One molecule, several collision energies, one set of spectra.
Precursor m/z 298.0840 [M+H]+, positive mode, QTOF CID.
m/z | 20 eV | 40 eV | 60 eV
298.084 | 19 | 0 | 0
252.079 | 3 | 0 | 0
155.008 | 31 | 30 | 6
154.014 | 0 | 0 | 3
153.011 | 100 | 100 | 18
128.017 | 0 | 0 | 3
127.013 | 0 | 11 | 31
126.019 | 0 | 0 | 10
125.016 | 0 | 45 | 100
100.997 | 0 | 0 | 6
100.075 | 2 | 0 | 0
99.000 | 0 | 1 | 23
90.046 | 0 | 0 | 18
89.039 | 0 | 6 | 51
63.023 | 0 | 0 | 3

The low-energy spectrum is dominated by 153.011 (C8H6ClO+), the high-energy spectrum by 125.016 (C7H6Cl+).
FRAGMENTS	153.011 C8H6ClO+, 125.016 C7H6Cl+, 89.039 C7H5+
FORMULA	C14H16ClNO4
SMILES	C(=O)(c1cccc(C)c1Cl)N1CCC(OC)(C(=O)O)C1
